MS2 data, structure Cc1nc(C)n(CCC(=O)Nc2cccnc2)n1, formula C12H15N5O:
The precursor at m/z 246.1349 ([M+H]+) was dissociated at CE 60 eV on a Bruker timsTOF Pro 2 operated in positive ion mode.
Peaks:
-----
68.0500=0.10
78.0343=1.00
80.0496=0.03
93.0452=0.03
95.0613=0.89
96.0449=0.08
98.0721=0.36
107.0615=0.03
121.0402=0.22
121.0769=0.03
134.0493=0.03
-----
CCS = 159.3
